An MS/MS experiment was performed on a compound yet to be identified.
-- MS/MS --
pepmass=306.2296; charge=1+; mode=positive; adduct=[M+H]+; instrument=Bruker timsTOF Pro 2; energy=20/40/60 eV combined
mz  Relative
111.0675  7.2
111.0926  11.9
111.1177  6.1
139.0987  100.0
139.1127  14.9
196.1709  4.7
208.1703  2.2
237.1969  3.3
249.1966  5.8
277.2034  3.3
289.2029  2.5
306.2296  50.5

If [M+H]+ is correct, the neutral compound is 306.2296 - 1.0073 = 305.2223 Da.
Accurate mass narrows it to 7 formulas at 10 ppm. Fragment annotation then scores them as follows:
C13H28FN5O2 -1.2 ppm, 32%
C16H27N5O +2.5 ppm, 100%
C14H32N3O2P -2.9 ppm, 97%
C13H31N5OS -8.5 ppm, 23%
With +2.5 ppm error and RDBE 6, C16H27N5O fits the fragments better than the alternatives.
Assign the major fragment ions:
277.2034 C15H25N4O+, loss of CH3N
237.1969 C14H25N2O+, loss of C2H3N3
196.1709 C12H22NO+, loss of C4H6N4
139.1127 C9H15O+, loss of C7H13N5
139.0987 C6H11N4+, loss of C10H17NO
111.1177 C8H15+, loss of C8H13N5O
111.0926 C6H11N2+, loss of C10H17N3O
111.0675 C4H7N4+, loss of C12H21NO
These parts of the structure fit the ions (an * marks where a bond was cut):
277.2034 *C(C(=O)N1CCCn2nncc2C1)C1CCCCCC1
237.1969 *CCCN(C*)C(=O)C(CN)C1CCCCCC1
139.1127 *C(=O)C(*)C1CCCCCC1
139.0987 *N1CCCn2nncc2C1
Structure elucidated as NCC(C(=O)N1CCCn2nncc2C1)C1CCCCCC1; its formula is C16H27N5O.
Stereo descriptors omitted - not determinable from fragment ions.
